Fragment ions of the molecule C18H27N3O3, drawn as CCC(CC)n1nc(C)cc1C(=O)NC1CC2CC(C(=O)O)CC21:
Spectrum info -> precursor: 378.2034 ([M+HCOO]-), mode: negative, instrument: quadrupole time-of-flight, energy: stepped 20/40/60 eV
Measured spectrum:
strong (>30%): 332.1993 [C18H26N3O3-]
medium (5-30%): 81.0466 [C4H5N2-] 180.0666 [C9H10NO3-] 110.0982 [C7H12N-]
weak (<5%): 151.1241 [C9H15N2-] 220.1473 [C12H18N3O-]
CCS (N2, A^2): 194.3
